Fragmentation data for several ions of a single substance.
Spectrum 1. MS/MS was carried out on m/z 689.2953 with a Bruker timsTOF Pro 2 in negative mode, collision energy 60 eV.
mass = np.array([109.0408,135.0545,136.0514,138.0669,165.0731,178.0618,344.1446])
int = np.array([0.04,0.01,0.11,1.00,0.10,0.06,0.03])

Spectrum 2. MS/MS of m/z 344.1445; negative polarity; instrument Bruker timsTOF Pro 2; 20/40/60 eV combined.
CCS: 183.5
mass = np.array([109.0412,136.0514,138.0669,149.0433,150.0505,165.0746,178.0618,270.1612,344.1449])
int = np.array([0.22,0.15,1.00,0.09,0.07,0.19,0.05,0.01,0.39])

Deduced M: 345.1513 from 689.2953 as [2M-H]-, 345.1518 from 344.1445 as [M-H]-.
- From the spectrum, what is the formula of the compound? C18H23N3O2S
- Major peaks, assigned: from the [M-H]- precursor, 165.0746 C10H13S-; 149.0433 C9H9S-; 138.0669 C6H8N3O-; 136.0514 C6H6N3O-; 109.0412 C5H5N2O-
- Candidate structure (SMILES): Cc1cc(=O)[nH]c(CNC(=O)CSc2ccc(C(C)(C)C)cc2)n1
- Identify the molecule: 2-[(4-tert-butylphenyl)sulfanyl]-N-[(4-methyl-6-oxo-1,6-dihydropyrimidin-2-yl)methyl]acetamide
